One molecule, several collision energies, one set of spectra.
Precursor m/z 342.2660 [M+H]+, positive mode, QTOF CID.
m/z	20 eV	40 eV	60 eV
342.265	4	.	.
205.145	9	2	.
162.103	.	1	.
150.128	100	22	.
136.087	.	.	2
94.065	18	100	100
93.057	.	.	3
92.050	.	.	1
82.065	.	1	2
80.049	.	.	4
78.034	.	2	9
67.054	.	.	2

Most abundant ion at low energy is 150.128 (C10H16N+); at high energy it is 94.065 (C6H8N+).
FRAGMENTS	150.128 C10H16N+, 94.065 C6H8N+
FORMULA	C20H31N5
SMILES	CC(C)CCn1cccc1CN1CCCC(c2nnc3n2CCC3)C1
